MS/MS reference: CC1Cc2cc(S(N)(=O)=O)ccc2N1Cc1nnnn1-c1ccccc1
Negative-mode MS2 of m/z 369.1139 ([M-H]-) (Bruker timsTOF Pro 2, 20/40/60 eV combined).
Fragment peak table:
# Intense, above 30% of base peak
223.0553 [C10H11N2O2S-] 117.0462 369.1137 [C17H17N6O2S-] 143.0614
# Moderate, 5-30%
144.0689 207.0234 [C9H7N2O2S-] 159.0931
# Faint, below 5%
79.9815 [H2NO2S-] 78.9740 [HNO2S-] 195.0236 [C8H7N2O2S-]
Collision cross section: 181.1
